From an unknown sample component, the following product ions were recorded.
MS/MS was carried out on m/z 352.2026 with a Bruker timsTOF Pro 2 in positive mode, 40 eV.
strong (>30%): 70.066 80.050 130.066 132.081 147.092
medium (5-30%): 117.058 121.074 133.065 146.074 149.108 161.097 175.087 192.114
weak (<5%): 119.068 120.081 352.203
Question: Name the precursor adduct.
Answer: [M+H]+
Question: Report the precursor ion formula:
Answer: C21H26N3O2+
Question: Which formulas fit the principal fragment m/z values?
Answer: 147.092 C9H11N2+, 132.081 C9H10N+, 130.066 C9H8N+, 80.050 C5H6N+, 70.066 C4H8N+
Question: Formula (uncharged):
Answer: C21H25N3O2
Question: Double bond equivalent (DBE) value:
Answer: 11
Question: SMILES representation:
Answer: COc1cccc(C2(CNC(=O)N3CCCC3c3ccncc3)CC2)c1
